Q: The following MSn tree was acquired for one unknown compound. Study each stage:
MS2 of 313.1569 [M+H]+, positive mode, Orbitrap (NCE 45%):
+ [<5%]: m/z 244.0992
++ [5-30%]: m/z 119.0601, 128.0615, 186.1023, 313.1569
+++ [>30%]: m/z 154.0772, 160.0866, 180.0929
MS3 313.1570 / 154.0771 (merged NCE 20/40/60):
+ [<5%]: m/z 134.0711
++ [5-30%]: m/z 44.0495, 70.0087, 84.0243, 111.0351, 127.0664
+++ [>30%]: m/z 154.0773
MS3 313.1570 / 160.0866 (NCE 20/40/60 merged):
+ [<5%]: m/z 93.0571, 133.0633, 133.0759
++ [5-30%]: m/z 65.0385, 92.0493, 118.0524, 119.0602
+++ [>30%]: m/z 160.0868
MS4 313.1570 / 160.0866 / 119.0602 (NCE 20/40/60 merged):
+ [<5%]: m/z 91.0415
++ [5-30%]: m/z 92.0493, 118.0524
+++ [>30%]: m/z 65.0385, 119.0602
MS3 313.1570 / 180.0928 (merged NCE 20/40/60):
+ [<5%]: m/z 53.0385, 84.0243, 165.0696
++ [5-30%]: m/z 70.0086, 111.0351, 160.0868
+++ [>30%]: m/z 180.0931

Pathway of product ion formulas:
C16H18FN6+, minus C9H9N3 gives C7H9FN3+
C16H18FN6+, minus C7H8FN3 gives C9H10N3+, minus C2H3N gives C7H7N2+
C16H18FN6+, minus C7H7N3 gives C9H11FN3+
{"formula": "C16H17FN6", "smiles": "Cc1ncnc(N2CCN(c3nc4ccccc4[nH]3)CC2)c1F"}
